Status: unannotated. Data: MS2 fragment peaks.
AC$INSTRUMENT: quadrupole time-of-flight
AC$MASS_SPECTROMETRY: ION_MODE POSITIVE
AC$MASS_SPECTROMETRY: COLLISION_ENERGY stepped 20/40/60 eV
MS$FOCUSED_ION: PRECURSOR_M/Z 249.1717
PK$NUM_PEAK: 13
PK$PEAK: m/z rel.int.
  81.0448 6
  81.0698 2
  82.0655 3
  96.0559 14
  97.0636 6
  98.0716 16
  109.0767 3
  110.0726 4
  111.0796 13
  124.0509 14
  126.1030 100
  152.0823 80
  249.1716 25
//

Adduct [M+H]+ -> M = 249.1717 - 1.0073 = 248.1644 Da
Accurate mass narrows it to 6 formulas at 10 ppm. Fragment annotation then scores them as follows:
C10H21FN4O2 -1.7 ppm, 55%
C13H20N4O +2.9 ppm, 100%
C11H25N2O2P -3.8 ppm, 3%
C13H28S2 +4.8 ppm, 0%
C12H24O5 +8.3 ppm, 0%
Of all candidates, C13H20N4O explains the product ions best (+2.9 ppm, RDBE 6).
Which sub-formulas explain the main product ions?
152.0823 C7H10N3O+, loss of C6H11N
126.1030 C6H12N3+, loss of C7H9NO
124.0509 C5H6N3O+, loss of C8H15N
110.0726 C5H8N3+, loss of C8H13NO
98.0716 C4H8N3+, loss of C9H13NO
96.0559 C4H6N3+, loss of C9H15NO
81.0448 C4H5N2+, loss of C9H16N2O
Formula C13H20N4O - structure CCc1cc(NC(=O)NC2CC3CC3C2)n(C)n1.
